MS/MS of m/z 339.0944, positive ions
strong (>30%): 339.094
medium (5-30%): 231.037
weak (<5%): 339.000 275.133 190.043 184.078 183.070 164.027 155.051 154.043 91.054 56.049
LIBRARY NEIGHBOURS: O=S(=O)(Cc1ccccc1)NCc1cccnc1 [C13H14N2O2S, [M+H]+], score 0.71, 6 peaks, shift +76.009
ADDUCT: [M+H]+
CANDIDATE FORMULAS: C14H18N4O2S2 (0.0 ppm), C9H19FO12 (+3.2 ppm), C11H19FN4O3S2 (-3.4 ppm), C18H17ClF2O2 (-4.1 ppm), C22H11FN2O (+4.7 ppm); 55 CHNOPSFCl formulas within 5 ppm
FORMULA: C14H18N4O2S2
SMILES: Cc1nsc(N(C)C2CN(S(=O)(=O)Cc3ccccc3)C2)n1
INSTRUMENT: Orbitrap ID-X
COLLISION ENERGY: 20% (normalized)
